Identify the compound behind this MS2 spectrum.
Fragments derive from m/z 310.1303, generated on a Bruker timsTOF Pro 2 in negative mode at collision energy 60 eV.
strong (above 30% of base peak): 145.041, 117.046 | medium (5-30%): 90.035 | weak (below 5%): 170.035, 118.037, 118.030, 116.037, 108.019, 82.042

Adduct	[M-H]-
Formula	C16H17N5O2
Smiles	C(C)C(C)n1nccc1NC(=O)c1n[nH]c2ccccc2c1=O
